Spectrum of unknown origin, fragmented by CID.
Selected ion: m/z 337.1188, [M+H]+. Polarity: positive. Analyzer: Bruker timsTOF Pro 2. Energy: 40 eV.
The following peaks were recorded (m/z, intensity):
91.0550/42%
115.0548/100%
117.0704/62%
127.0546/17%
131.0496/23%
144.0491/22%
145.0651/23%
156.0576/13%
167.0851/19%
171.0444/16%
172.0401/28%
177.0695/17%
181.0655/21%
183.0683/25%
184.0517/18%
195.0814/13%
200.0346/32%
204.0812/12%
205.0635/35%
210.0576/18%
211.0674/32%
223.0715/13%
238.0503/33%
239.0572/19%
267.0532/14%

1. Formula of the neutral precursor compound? C19H16N2O4
2. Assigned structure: C#CCOc1ccccc1CN(C)C(=O)c1ncoc1-c1ccco1
